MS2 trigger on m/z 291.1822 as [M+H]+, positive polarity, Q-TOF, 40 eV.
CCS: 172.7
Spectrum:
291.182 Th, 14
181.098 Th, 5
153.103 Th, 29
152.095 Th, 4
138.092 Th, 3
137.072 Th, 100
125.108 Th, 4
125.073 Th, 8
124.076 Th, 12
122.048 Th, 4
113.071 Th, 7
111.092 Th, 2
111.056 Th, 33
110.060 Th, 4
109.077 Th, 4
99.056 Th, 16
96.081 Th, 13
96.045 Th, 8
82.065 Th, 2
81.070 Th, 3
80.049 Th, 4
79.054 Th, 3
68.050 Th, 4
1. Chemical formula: C15H22N4O2
2. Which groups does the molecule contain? amide, lactam, piperidine, pyrazole
3. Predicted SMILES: Cc1nn(C)c(C)c1C(=O)N1CCCC2C(=O)N(C)CC21
